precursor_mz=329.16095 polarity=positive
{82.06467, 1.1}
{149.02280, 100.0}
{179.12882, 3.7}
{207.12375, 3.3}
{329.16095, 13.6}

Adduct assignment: [M+H]+. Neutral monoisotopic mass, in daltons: 328.1535. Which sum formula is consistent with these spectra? C17H20N4O3. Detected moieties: amide, benzene ring, piperidine. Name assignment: 1-(1,3-dioxaindane-5-carbonyl)-4-(4-ethyl-4H-1,2,4-triazol-3-yl)piperidine. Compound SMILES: CCn1cnnc1C1CCN(C(=O)c2ccc3c(c2)OCO3)CC1. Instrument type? Orbitrap ID-X. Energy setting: 30% (normalized).
